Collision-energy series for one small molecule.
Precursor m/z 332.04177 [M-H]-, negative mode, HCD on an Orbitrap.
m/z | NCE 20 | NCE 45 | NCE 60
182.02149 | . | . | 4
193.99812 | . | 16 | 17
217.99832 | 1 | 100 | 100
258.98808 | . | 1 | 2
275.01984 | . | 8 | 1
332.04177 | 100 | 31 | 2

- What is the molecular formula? C13H11ClF3N3O2
- Resolved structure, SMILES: Cn1c(Nc2ccc(Cl)c(C(F)(F)F)c2)cc(=O)n(C)c1=O
- Identify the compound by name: 6-[4-chloro-3-(trifluoromethyl)anilino]-1,3-dimethyl-2,4(1H,3H)-pyrimidinedione
